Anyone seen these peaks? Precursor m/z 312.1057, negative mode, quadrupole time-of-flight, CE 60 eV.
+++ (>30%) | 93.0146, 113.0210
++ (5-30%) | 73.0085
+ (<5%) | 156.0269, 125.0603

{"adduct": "[M-H]-", "neutral_mass": "313.1126", "candidate_formulas": "C15H17F2NO4 (+1.3 ppm), C8H14F3N7O3 (+6.2 ppm), C13H14F3N5O (-6.6 ppm); 41 CHNOPSFCl formulas within 10 ppm", "formula": "C15H17F2NO4", "precursor_ion": "C15H16F2NO4-", "fragments": "156.0269 C7H4F2NO-; 113.0210 C6H3F2-; 93.0146 C6H2F-; 73.0085 C6H-", "groups": "carboxylic acid, amide, benzene ring, aryl fluoride", "smiles": "O=C(NCC(C(=O)O)C1CCOCC1)c1cc(F)cc(F)c1", "name": "3-[(3,5-difluorophenyl)formamido]-2-(oxan-4-yl)propanoic acid"}
